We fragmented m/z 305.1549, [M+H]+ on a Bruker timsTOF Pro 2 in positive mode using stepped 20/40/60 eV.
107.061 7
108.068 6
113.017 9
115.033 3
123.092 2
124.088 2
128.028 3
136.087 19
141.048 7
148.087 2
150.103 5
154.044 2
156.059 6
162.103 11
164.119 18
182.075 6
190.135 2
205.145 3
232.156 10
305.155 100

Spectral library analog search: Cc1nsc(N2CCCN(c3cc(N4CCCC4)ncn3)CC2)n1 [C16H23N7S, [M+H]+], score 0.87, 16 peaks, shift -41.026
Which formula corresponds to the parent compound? C14H20N6S
Give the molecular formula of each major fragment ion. 164.119 C9H14N3+, 162.103 C9H12N3+, 141.048 C6H9N2S+, 136.087 C7H10N3+, 113.017 C4H5N2S+
Structure, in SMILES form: Cc1cc(N2CCCN(c3nc(C)ns3)CC2)nc(C)n1
